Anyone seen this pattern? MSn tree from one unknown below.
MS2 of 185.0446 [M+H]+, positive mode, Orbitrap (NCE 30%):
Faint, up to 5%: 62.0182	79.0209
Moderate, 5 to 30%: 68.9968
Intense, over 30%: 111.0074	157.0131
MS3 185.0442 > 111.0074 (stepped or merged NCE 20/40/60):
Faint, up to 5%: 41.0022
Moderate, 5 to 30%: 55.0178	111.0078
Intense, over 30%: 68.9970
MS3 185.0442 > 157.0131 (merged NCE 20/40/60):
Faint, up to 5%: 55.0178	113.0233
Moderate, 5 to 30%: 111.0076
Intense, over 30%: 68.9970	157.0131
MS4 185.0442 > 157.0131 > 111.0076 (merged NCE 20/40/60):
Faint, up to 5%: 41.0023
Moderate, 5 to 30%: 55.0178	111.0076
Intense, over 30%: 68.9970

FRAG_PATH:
C8H9O5+ -(C3H6O2)-> C5H3O3+
C8H9O5+ -(C2H4)-> C6H5O5+ -(CH2O2)-> C5H3O3+
formula	C8H8O5
smiles	CCOc1cc(C(=O)O)oc(=O)c1
